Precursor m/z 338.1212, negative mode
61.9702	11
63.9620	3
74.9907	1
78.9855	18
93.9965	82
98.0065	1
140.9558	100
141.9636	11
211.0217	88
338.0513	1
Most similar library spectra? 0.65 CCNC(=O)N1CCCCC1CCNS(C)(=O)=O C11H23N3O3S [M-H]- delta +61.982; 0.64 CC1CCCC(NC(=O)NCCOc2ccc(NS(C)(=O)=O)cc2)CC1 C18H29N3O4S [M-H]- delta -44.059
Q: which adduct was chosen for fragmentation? [M-H]-
Neutral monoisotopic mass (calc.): 339.1286
Elemental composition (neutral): C12H25N3O4S2
Formula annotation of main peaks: 211.0217 C5H11N2O3S2-; 141.9636 CH4NO3S2-; 140.9558 CH3NO3S2-; 78.9855 CH3O2S-; 61.9702 NOS-
2D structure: CCC(C)(C)CNC(=O)N1CCS(=O)(=NS(C)(=O)=O)CC1
MS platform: Orbitrap ID-X
CE: NCE 30%
